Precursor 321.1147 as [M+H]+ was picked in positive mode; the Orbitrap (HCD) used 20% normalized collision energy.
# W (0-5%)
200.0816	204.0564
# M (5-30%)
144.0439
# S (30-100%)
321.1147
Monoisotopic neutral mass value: 320.1073. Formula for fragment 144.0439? C9H6NO+. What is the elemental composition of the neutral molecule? C18H13FN4O. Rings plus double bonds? 14. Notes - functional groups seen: amide; nitrile; benzene ring; pyrazole; aryl fluoride. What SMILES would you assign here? c1(C)c(C#N)cccc1C(=O)Nc1cn[nH]c1-c1ccccc1F.
